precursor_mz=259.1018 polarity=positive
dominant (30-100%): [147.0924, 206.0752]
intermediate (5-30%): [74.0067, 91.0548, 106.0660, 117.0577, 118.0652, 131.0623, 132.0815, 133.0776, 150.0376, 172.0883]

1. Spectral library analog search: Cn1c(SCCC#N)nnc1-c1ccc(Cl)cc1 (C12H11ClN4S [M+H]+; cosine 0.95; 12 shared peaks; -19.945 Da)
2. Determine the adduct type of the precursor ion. [M+H]+
3. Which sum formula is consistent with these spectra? C13H14N4S
4. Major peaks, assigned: 206.0752 C10H12N3S+; 172.0883 C10H10N3+; 91.0548 C7H7+
5. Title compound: 3-{[4-methyl-5-(4-methylphenyl)-4H-1,2,4-triazol-3-yl]sulfanyl}propanenitrile
6. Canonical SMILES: c1cc(-c2nnc(SCCC#N)n2C)ccc1C
7. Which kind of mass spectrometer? Bruker timsTOF Pro 2
8. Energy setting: 40 eV
9. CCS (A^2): 157.6
